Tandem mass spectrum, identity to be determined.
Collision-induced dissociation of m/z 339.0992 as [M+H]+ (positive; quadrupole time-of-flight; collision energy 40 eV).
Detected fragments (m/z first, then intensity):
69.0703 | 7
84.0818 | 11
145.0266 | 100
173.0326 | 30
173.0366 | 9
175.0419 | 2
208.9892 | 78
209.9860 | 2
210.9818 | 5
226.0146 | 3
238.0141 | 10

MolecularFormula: C13H17F3N2O3S. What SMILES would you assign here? CCC(C)C(NS(=O)(=O)c1cccc(C(F)(F)F)c1)C(N)=O.
